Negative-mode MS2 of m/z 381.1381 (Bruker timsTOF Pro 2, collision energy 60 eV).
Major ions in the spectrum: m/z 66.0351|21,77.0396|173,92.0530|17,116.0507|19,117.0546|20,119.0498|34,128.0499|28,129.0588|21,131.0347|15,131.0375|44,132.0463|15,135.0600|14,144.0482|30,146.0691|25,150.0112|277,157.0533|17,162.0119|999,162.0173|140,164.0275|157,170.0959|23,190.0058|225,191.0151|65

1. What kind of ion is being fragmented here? [M-H]-
2. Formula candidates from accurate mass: C22H23ClN2O2 (+1.5 ppm), C15H20ClFN8O (+5.5 ppm), C13H24FN4O6P (+9.5 ppm); 111 CHNOPSFCl formulas within 10 ppm
3. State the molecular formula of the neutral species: C22H23ClN2O2
4. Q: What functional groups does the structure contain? amide, alcohol, benzene ring, indole, aryl chloride
5. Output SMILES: O=C(Cc1c[nH]c2cc(Cl)ccc12)N(Cc1ccccc1)C(CO)C1CC1
